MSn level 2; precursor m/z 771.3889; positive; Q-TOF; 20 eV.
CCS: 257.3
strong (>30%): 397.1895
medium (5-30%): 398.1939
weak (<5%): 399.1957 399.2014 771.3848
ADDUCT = [2M+Na]+
FORMULA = C21H27FN2O3
